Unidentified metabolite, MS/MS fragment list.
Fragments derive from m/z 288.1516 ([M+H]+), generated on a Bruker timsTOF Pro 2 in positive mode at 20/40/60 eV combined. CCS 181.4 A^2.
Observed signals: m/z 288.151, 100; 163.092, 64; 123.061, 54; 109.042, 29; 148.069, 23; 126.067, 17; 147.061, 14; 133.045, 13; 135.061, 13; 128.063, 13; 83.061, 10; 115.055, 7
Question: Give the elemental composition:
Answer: C16H18FN3O
Question: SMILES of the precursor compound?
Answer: Cc1cc(C(NC(=O)c2cn[nH]c2C)C2CC2)ccc1F
